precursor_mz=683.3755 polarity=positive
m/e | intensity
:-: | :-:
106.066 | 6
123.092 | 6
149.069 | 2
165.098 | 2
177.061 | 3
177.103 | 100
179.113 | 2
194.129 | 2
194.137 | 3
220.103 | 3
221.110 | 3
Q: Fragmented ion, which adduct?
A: [2M+H]+
Q: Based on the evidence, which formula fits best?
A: C18H23N5O2
Q: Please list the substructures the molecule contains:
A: urea, pyridine, morpholine
Q: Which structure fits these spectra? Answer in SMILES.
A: CC(NC(=O)NCc1ccc(N2CCOCC2)nc1)c1ccccn1
Q: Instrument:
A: Bruker timsTOF Pro 2
Q: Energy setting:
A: 60 eV
Q: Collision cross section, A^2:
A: 251.2
